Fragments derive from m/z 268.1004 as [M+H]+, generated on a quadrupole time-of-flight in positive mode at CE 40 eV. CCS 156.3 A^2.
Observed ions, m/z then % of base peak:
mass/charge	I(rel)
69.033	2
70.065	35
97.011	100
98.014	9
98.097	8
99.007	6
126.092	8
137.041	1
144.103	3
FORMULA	C13H17NO3S
SMILES	CC(CN(C(=O)Cc1ccsc1)C1CC1)C(=O)O
NAME	3-[N-cyclopropyl-2-(thiophen-3-yl)acetamido]-2-methylpropanoic acid
